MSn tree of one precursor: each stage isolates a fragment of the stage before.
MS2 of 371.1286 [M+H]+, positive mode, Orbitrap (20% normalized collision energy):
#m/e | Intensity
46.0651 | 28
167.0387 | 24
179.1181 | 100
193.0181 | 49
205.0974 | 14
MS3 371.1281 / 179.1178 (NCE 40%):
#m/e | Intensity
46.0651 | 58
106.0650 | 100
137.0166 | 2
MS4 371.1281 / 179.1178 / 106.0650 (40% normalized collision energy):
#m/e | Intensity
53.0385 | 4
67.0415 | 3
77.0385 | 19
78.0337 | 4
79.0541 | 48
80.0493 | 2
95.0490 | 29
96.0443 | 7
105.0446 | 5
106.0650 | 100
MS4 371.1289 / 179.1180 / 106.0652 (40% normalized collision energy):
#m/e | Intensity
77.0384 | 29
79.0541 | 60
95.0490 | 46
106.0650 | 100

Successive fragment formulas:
C17H19N6O2S+, minus C7H4N4OS gives C10H15N2O+, minus C3H7NO gives C7H8N+
C17H19N6O2S+, minus C7H4N4OS gives C10H15N2O+, minus C3H7NO gives C7H8N+
FORMULA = C17H18N6O2S
SMILES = CN(C)C(=O)Cc1ccccc1NC(=O)Nc1cn[nH]c1-c1nccs1
NAME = N,N-dimethyl-2-[2-({[3-(1,3-thiazol-2-yl)-1H-pyrazol-4-yl]carbamoyl}amino)phenyl]acetamide
